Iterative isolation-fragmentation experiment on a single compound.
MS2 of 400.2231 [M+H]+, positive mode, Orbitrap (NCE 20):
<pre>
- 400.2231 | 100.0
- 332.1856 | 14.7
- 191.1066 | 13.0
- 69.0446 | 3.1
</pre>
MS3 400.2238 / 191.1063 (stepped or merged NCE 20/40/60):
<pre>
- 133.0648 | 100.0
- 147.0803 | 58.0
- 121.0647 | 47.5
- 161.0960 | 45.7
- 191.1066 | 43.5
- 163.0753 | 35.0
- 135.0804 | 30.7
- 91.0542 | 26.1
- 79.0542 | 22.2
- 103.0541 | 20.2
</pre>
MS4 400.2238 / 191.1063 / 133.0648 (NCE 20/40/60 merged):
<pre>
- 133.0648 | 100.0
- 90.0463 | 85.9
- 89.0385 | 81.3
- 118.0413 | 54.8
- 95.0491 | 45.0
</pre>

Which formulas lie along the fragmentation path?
C22H30N3O4+, minus C10H15N3O2 gives C12H15O2+, minus C3H6O gives C9H9O+
formula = C22H29N3O4
smiles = COc1ccc(C2(C(=O)NC3CC(Cn4ccnc4)CC3O)CCOCC2)cc1
